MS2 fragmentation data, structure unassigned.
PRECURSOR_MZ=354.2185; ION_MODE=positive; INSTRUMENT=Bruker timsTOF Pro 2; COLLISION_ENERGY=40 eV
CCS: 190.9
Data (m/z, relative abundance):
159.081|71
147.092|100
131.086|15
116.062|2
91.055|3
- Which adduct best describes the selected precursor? [M+H]+
- Elemental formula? C21H27N3O2
- SMILES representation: COC1CC(c2nc(C)c(C)[nH]2)N(C(=O)c2ccc(C)c3c2CCC3)C1
